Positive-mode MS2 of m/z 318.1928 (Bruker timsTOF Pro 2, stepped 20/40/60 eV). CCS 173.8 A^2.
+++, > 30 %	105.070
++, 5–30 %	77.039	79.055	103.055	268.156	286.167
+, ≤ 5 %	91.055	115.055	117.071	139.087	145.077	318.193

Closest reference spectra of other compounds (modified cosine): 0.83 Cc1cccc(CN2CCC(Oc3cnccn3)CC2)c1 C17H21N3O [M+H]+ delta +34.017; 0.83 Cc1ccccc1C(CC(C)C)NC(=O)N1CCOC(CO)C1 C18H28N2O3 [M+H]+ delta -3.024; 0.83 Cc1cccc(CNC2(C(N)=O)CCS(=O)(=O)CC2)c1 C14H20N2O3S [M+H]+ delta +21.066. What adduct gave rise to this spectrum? [M+H]+. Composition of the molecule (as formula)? C16H23N5O2. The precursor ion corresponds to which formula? C16H24N5O2+. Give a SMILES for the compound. COC1(CO)CCN(c2nnnn2Cc2cccc(C)c2)CC1.
